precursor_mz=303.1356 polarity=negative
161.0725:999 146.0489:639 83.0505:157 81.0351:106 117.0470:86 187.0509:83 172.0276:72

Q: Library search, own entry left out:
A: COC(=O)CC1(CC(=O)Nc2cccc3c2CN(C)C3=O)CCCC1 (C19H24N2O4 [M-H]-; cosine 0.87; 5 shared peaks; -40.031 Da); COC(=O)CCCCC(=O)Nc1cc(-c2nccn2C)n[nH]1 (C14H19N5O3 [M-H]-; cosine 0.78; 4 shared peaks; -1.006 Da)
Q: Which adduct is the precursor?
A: [M-H]-
Q: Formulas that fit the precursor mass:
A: C16H20N2O4 (+1.9 ppm), C10H21N6O3P (+5.3 ppm), C11H20F4N2O3 (+6.2 ppm), C16H21ClN4 (-8.5 ppm); 29 CHNOPSFCl formulas within 10 ppm
Q: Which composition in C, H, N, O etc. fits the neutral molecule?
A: C16H20N2O4
Q: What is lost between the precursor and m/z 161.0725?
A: C7H10O3
Q: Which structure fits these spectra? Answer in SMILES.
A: COC(=O)CCCCC(=O)Nc1cccc2c1CN(C)C2=O
Q: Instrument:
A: Bruker timsTOF Pro 2
Q: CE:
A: 40 eV
Q: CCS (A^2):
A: 177.8
